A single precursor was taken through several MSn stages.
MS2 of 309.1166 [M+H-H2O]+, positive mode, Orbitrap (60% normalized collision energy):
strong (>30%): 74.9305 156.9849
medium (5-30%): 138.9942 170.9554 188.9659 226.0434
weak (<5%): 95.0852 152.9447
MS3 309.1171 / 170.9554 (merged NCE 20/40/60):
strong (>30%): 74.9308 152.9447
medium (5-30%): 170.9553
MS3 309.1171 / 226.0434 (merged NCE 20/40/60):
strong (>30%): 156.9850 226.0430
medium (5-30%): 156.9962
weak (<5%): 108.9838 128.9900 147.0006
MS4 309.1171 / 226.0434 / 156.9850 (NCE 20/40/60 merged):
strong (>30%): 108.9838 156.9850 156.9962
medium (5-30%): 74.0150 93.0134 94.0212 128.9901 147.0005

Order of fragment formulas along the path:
C16H19ClFN2O+, minus C5H9N gives C11H10ClFNO+, minus C4H7N gives C7H3ClFO+
What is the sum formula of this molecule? C16H20ClFN2O2. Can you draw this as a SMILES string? O=C(c1c(F)cccc1Cl)N1CCN(CC(O)C2CC2)CC1.
